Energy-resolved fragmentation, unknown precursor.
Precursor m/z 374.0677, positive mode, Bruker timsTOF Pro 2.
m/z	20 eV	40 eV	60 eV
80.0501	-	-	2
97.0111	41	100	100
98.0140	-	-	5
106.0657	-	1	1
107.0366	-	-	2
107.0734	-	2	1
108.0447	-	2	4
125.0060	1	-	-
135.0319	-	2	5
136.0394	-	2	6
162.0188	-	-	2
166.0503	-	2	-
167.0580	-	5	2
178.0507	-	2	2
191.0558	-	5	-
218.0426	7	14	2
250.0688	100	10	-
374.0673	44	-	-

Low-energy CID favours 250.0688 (C10H11F3NO3+), whereas high-energy CID favours 97.0111 (C5H5S+).
1. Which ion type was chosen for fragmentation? [M+H]+
2. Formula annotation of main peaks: 250.0688 C10H11F3NO3+, 218.0426 C9H7F3NO2+, 97.0111 C5H5S+
3. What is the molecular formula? C16H14F3NO4S
4. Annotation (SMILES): COC(=O)c1ccc(NC(=O)Cc2ccsc2)c(OCC(F)(F)F)c1
